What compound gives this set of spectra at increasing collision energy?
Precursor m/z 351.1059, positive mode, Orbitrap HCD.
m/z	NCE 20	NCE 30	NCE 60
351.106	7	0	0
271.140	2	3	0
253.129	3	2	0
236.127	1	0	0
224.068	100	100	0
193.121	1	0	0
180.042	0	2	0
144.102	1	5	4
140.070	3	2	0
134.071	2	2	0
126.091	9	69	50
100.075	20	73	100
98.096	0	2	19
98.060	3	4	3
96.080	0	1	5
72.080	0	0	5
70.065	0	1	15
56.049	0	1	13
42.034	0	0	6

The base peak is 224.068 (C7H15NO5P+) when the collision energy is low and 100.075 (C5H10NO+) when it is high.
adduct: [M+H]+
formula: C11H19N4O7P
smiles: N1(CC(Cn2c([N+](=O)[O-])cnc2C)OP(=O)(O)O)CCOCC1
name: Dextrorotation nimorazole phosphate ester
